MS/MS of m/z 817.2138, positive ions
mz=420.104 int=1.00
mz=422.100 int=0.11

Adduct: [2M+Na]+
Formula: C17H23N3O4S2
Instrument: Bruker timsTOF Pro 2
Collision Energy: 20/40/60 eV combined
Ccs: 286.4
